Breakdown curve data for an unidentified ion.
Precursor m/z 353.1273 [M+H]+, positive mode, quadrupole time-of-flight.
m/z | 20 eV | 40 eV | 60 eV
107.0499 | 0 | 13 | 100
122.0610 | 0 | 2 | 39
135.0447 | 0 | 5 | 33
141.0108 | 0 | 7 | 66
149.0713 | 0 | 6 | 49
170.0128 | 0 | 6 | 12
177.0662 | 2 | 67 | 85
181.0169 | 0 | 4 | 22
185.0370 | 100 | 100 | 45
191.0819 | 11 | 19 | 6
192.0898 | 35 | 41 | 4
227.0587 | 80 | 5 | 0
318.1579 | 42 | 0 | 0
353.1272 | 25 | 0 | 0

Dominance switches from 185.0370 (C9H10ClO2+) to 107.0499 (C7H7O+) across the collision energy range.
{"fragments": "318.1579 C17H22N2O4+, 227.0587 C10H12ClN2O2+, 192.0898 C10H12N2O2+, 191.0819 C10H11N2O2+, 185.0370 C9H10ClO2+, 170.0128 C8H7ClO2+, 149.0713 C8H9N2O+, 141.0108 C7H6ClO+", "formula": "C17H21ClN2O4", "smiles": "COc1ccc(Cc2noc(C3CCOC(C)C3)n2)c(Cl)c1OC"}
